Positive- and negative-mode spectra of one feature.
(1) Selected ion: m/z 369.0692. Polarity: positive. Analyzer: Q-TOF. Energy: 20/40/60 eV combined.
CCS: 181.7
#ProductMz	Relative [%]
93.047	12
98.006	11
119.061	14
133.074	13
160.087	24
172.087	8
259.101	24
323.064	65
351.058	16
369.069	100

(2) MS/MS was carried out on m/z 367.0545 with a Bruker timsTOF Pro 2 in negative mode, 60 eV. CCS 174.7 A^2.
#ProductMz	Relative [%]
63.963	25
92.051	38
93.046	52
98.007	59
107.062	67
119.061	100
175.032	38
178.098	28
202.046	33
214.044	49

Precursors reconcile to 368.0619 from 369.0692 as [M+H]+; 368.0618 from 367.0545 as [M-H]-.
- Molecular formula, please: C14H16N4O4S2
- Identify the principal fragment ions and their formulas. from the [M+H]+ precursor, 351.058 C14H15N4O3S2+; 323.064 C13H15N4O2S2+; 160.087 C9H10N3+; 119.061 C7H7N2+; 98.006 C4H4NS+
- Compound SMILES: Cc1nc(S(=O)(=O)N2CCN(c3cccc(C(=O)O)n3)CC2)cs1
